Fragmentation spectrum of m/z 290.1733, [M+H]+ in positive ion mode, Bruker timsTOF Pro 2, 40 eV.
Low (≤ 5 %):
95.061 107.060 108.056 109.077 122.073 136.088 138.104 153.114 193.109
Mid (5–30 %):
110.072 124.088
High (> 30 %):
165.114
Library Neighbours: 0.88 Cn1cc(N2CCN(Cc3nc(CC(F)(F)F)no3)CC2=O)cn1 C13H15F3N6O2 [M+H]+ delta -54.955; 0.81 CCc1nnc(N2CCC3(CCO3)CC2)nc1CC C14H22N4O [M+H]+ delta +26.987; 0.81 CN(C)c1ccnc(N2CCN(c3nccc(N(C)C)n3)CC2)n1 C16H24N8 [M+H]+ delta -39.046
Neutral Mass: 289.1651
Formula: C13H19N7O
Fragments: 165.114 C8H13N4+, 124.088 C6H10N3+, 110.072 C5H8N3+
Groups: lactam, tertiary amine, piperazine, pyrazole
Smiles: CCn1ncnc1CN1CCN(c2cnn(C)c2)C(=O)C1
Name: 4-[(1-ethyl-1H-1,2,4-triazol-5-yl)methyl]-1-(1-methyl-1H-pyrazol-4-yl)piperazin-2-one
